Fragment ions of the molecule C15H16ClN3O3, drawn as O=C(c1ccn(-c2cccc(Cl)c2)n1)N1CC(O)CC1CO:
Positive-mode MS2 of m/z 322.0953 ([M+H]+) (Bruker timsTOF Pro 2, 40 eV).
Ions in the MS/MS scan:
m/z|RelativeIntensity
205.0171|1000
142.0529|107
100.0760|78
82.0652|36
